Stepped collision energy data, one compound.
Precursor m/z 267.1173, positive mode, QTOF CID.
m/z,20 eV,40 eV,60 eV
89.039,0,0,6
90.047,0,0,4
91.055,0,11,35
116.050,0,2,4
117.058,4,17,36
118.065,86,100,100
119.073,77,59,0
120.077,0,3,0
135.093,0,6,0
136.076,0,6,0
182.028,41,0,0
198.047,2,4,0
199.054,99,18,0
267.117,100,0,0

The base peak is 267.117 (C13H19N2O2S+) when the collision energy is low and 118.065 (C8H8N+) when it is high.
adduct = [M+H]+
fragments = 199.054 C8H11N2O2S+, 182.028 C8H8NO2S+, 119.073 C8H9N+, 118.065 C8H8N+, 117.058 C8H7N+, 91.055 C7H7+
formula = C13H18N2O2S
smiles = NS(=O)(=O)c1ccc2c(c1)N(CC1CCC1)CC2
name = 1-(cyclobutylmethyl)-2,3-dihydro-1H-indole-6-sulfonamide
